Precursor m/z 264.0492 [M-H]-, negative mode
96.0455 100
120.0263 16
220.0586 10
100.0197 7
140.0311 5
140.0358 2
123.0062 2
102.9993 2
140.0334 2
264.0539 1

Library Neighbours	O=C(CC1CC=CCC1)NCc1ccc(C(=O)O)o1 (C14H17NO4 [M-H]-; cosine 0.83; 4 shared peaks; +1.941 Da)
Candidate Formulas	C10H10F3NO4 (+1.1 ppm), C12H11NO6 (-8.2 ppm), C8H10ClF2N5O (+8.6 ppm); 29 CHNOPSFCl formulas within 10 ppm
Formula	C10H10F3NO4
Groups	carboxylic acid; amide; furan; trifluoromethyl
Smiles	O=C(CCC(F)(F)F)NCc1ccc(C(=O)O)o1
Name	5-[(4,4,4-trifluorobutanamido)methyl]furan-2-carboxylic acid
Instrument	Bruker timsTOF Pro 2
Collision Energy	20/40/60 eV combined
Ccs	163.2
